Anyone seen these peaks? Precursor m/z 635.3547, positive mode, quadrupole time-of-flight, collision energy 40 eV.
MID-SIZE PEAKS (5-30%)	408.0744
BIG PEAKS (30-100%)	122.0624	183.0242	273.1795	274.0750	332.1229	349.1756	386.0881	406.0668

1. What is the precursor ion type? [2M+H]+
2. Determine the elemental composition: C17H23N3O3
3. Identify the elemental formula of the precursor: C34H47N6O6+
4. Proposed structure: C1CC1c1cc[nH]c1C(=O)NC1CCC(=O)NC1C1CCCO1
